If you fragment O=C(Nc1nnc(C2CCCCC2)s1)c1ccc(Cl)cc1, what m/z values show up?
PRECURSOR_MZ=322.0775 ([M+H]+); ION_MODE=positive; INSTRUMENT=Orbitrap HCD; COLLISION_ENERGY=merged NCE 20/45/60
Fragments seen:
n,m/z (Th),Height,assignment
1,322.0775,100,C15H17ClN3OS+
2,138.9941,96,C7H4ClO+
3,110.0961,14,
4,83.0851,10,C6H11+
5,129.0098,6,
6,55.0540,3,C4H7+
7,185.0741,3,
